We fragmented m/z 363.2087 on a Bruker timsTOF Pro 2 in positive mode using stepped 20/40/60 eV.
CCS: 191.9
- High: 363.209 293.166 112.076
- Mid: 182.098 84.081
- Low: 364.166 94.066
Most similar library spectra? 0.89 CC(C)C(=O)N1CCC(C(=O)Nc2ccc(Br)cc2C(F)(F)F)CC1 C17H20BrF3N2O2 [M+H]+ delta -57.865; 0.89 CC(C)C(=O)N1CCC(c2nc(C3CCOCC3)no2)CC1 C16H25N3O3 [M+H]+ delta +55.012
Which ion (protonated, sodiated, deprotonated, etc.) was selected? [M+H]+
Identify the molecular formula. C20H27FN2O3
Which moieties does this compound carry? amide, benzene ring, piperidine, morpholine, aryl fluoride
Elucidated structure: CC(C)C(=O)N1CCC(C(=O)N2CCOC(c3cccc(F)c3)C2)CC1
Compound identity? 1-{4-[2-(3-fluorophenyl)morpholine-4-carbonyl]piperidin-1-yl}-2-methylpropan-1-one
